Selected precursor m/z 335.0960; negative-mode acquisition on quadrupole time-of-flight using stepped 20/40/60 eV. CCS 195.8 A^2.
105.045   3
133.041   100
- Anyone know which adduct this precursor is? [M-H]-
- Provide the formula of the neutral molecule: C18H16N4OS
- Label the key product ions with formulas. 133.041 C7H5N2O-, 105.045 C6H5N2-
- Anyone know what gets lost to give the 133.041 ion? C11H10N2S
- SMILES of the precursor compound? c1sc(Nc2ccccc2C)nc1Cn1ccc(C)c(C#N)c1=O
